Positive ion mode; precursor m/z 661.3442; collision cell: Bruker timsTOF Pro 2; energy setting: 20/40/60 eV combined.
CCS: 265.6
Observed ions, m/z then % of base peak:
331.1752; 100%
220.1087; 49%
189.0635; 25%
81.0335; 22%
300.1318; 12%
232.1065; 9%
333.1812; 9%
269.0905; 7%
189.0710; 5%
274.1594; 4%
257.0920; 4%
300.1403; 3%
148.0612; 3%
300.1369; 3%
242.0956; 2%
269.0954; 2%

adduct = [2M+H]+
formula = C17H22N4O3
fragments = 331.1752 C17H23N4O3+; 232.1065 C12H14N3O2+; 220.1087 C11H14N3O2+; 81.0335 C5H5O+
name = (2S,3S)-N-[(furan-2-yl)methyl]-N,1-dimethyl-2-(1-methyl-1H-pyrazol-5-yl)-6-oxopiperidine-3-carboxamide
smiles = Cn1nccc1C1C(C(=O)N(C)Cc2ccco2)CCC(=O)N1C
